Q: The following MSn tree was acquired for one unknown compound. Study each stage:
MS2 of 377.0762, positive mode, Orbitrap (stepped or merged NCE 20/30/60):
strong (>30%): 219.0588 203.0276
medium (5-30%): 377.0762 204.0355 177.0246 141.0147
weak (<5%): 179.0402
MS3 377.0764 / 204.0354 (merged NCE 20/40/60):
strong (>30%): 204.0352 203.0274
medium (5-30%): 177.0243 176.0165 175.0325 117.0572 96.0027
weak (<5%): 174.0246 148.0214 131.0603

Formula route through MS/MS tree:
C18H15F2N2O3S+, minus C8H7F2O2 gives C10H8N2OS+
Question: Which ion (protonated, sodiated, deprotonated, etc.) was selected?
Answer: [M+H]+
Question: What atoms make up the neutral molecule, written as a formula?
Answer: C18H14F2N2O3S
Question: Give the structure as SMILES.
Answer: COc1cccc2sc(N3CC(OC(=O)c4c(F)cccc4F)C3)nc12
